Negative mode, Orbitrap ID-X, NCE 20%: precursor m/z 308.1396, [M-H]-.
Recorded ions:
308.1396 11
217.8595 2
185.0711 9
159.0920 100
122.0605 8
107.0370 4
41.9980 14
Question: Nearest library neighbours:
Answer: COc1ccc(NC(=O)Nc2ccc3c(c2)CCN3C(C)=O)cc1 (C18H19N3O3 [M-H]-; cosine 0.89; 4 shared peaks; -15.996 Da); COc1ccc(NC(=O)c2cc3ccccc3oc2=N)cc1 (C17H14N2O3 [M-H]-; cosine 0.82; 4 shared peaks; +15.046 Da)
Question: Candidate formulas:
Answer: C8H17F2N9O2 (-1.5 ppm), C18H19N3O2 (-2.8 ppm), C12H24ClN3O4 (+4.3 ppm), C11H24N3O5P (+4.9 ppm), C11H19N9S (-5.0 ppm); 14 CHNOPSFCl formulas within 5 ppm
Question: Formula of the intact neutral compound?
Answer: C18H19N3O2
Question: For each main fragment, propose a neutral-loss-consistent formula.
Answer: 185.0711 C11H9N2O-, 159.0920 C10H11N2-, 41.9980 CNO-
Question: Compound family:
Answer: Benzene and substituted derivatives
Question: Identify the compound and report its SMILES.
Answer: COc1ccccc1NC(=O)NCCc1c[nH]c2ccccc12
